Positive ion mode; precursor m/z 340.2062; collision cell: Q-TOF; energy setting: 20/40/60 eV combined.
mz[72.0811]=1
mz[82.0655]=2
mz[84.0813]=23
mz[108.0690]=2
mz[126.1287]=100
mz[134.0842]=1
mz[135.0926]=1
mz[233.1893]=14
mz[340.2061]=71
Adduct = [M+H]+
Neutral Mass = 339.1980
Formula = C17H29N3O2S
Fragments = 126.1287 C8H16N+, 84.0813 C5H10N+
Diagnostic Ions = 84.0813 = tetrahydropyridinium (piperidine type)
Smiles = CCCS(=O)(=O)Nc1cccc(NC2CCN(C(C)C)CC2)c1
Name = N-(3-{[1-(propan-2-yl)piperidin-4-yl]amino}phenyl)propane-1-sulfonamide
